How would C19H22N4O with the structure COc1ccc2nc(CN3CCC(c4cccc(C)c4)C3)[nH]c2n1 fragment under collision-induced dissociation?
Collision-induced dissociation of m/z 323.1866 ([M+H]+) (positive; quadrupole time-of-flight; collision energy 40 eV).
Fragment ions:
- tall (over 30%): 162.0670 [C8H8N3O+]
- medium (5 to 30%): 174.1284 [C12H16N+]; 162.1285 [C11H16N+]; 145.1017 [C11H13+]; 134.0718 [C7H8N3+]; 105.0704 [C8H9+]
- short (up to 5%): 130.0781 [C10H10+]; 117.0705 [C9H9+]
